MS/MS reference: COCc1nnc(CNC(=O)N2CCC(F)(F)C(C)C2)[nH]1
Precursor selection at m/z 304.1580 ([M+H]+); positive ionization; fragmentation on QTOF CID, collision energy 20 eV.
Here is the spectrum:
116.088(3), 126.067(10), 136.094(22), 137.046(9), 142.067(2),
162.073(11), 169.073(100), 272.132(9), 304.159(16)
CCS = 172.0
